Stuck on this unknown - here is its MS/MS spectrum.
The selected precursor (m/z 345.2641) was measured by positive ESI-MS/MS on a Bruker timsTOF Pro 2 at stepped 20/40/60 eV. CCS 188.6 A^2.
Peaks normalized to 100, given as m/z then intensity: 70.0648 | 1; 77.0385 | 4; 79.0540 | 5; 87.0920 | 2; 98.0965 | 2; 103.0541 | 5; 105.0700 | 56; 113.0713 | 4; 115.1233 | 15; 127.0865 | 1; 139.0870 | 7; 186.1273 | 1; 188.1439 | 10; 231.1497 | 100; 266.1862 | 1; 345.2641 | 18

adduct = [M+H]+
formula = C20H32N4O
smiles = CN(C)C1CCN(C(=O)NC2CCN(CCc3ccccc3)CC2)C1
